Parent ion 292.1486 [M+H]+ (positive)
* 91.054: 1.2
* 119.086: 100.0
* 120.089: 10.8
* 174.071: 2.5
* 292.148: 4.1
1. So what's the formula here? C15H21N3OS
2. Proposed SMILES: CCCn1c(CO)nnc1SCc1ccc(C)c(C)c1
3. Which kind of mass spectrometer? Bruker timsTOF Pro 2
4. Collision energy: 20 eV
5. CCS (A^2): 168.7
